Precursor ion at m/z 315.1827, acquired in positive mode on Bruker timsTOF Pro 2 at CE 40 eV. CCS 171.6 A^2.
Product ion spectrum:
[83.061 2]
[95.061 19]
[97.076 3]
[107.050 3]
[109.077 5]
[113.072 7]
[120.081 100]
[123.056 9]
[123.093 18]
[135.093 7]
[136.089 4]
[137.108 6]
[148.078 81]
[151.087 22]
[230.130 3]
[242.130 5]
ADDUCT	[M+H]+
FORMULA	C17H22N4O2
SMILES	CNC(=O)c1ccc(CNC2CCOC2c2nccn2C)cc1
